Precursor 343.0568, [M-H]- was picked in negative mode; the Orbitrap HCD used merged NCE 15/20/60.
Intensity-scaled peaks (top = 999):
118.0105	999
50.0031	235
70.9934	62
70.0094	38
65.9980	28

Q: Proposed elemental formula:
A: C14H14F2N2O4S
Q: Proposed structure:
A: O=S(=O)(NCc1cc(C(F)F)on1)c1ccc2c(c1)CCCO2
